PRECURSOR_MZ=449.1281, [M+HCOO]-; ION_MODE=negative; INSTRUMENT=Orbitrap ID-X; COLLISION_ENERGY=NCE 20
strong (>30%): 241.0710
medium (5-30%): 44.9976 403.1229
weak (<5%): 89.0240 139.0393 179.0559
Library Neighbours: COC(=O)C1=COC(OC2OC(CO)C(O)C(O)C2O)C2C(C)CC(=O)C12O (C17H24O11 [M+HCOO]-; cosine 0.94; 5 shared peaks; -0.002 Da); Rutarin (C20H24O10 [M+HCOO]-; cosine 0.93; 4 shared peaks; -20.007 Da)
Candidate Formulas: C12H25ClN4O9 (-2.7 ppm), C15H20N10S2 (-3.7 ppm), C17H24O11 (-4.9 ppm); 87 CHNOPSFCl formulas within 5 ppm
Formula: C17H24O11
Fragments: 403.1229 C17H23O11-, 241.0710 C11H13O6-, 44.9976 CHO2-
Smiles: COC(=O)C1=COC(OC2OC(CO)C(O)C(O)C2O)C2C(CO)=CC(O)C12
Reported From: Gardenia jasminoides, Mussaenda pubescens, Rothmannia macrophylla and 8 more
